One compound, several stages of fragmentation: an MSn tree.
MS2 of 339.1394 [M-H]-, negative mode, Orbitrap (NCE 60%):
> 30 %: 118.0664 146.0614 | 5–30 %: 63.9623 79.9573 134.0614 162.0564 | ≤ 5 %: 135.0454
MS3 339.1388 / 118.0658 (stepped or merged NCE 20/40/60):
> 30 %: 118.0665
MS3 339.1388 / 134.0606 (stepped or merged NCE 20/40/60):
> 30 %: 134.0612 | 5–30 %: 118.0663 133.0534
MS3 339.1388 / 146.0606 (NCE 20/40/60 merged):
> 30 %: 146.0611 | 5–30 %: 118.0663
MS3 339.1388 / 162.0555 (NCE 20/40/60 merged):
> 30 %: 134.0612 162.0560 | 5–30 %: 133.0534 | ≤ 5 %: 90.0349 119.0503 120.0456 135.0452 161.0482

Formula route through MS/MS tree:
C16H23N2O4S-, minus C8H15NO4S gives C8H8N-
C16H23N2O4S-, minus C8H15NO3S gives C8H8NO-
C16H23N2O4S-, minus C7H15NO3S gives C9H8NO-
C16H23N2O4S-, minus C7H15NO2S gives C9H8NO2-
formula	C16H24N2O4S
smiles	CN(C1CCCCC1)S(=O)(=O)Nc1cccc(CCC(=O)O)c1
